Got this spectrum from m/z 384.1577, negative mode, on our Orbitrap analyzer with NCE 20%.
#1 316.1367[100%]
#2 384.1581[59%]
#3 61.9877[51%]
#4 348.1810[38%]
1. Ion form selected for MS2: [M+Cl]-
2. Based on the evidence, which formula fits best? C20H23N5O
3. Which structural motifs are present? amide; benzene ring
4. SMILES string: CCC(C(=O)NCCNc1ccc(-n2cccc2)nn1)c1ccccc1
